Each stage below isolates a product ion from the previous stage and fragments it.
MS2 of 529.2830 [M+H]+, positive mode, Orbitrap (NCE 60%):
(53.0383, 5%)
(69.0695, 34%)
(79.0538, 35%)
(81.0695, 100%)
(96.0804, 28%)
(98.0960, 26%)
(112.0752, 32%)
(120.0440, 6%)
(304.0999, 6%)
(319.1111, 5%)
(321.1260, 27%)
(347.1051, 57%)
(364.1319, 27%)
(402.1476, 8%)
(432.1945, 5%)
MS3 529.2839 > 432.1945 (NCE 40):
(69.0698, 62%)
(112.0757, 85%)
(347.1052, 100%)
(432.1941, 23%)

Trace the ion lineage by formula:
C29H34FN8O+ -(C6H11N)-> C23H23FN7O+
formula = C29H33FN8O
smiles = NC1CCC(Nc2nc(Nc3ccc(C(=O)N4CCCCC4)cc3)c3ncn(-c4cccc(F)c4)c3n2)CC1
name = Purfalcamine
